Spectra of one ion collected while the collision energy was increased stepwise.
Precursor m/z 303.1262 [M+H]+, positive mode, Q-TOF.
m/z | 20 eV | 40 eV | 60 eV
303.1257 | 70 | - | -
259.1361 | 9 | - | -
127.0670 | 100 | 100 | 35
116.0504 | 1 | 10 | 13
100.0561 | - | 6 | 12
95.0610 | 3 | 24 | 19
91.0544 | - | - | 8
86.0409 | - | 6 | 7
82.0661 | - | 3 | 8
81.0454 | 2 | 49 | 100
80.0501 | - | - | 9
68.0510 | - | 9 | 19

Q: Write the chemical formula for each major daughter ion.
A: 127.0670 C6H8FN2+
Q: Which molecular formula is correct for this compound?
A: C15H15FN4O2
Q: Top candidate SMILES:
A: Cc1ccccc1-c1noc(=O)n1Cc1cnn(CCF)c1
Q: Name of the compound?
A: 4-{[1-(2-fluoroethyl)-1H-pyrazol-4-yl]methyl}-3-(2-methylphenyl)-4,5-dihydro-1,2,4-oxadiazol-5-one
